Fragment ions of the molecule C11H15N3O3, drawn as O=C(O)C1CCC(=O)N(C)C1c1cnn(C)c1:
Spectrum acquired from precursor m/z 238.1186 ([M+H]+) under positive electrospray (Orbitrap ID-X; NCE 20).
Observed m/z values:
mz,intensity
220.1082,100
178.0977,28
189.0661,15
238.1189,15
194.1290,15
192.1133,14
163.0867,12
121.0761,11
